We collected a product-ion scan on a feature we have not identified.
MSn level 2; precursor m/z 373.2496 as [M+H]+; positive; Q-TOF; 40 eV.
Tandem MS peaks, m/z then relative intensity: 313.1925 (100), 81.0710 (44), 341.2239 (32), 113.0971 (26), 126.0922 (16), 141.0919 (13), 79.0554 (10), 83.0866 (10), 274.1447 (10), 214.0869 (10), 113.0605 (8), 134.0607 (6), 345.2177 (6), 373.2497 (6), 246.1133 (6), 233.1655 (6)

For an [M+H]+ ion, the uncharged species has mass 373.2496 - 1.0073 = 372.2423 Da.
Considering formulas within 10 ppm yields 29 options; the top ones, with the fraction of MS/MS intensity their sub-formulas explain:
C15H32N8OS +0.9 ppm, 97%
C22H32N2O3 +2.8 ppm, 100%
C16H33N6O2P +5.5 ppm, 97%
Coverage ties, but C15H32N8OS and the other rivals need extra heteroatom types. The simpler C22H32N2O3 is right (+2.8 ppm; RDBE 8).
Peak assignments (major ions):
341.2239 C21H29N2O2+, loss of methanol (CH4O)
313.1925 C19H25N2O2+, loss of C3H8O
274.1447 C16H20NO3+, loss of C6H13N
141.0919 C8H13O2+, loss of C14H20N2O
126.0922 C7H12NO+, loss of C15H21NO2
113.0971 C7H13O+, loss of C15H20N2O2
83.0866 C6H11+, loss of C16H22N2O3
81.0710 C6H9+, loss of C16H24N2O3
79.0554 C6H7+, loss of C16H26N2O3
Portions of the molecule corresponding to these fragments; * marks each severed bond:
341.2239 *CCC1(C(=O)Nc2ccc(C(=O)N3CCC(C)CC3)cc2C)CCC1
313.1925 *C1(C(=O)Nc2ccc(C(=O)N3CCC(C)CC3)cc2C)CCC1
274.1447 *C(=O)c1ccc(NC(=O)C2(CCOC)CCC2)c(C)c1
141.0919 *C(=O)C1(CCOC)CCC1
The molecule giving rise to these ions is COCCC1(C(=O)Nc2ccc(C(=O)N3CCC(C)CC3)cc2C)CCC1 (C22H32N2O3).
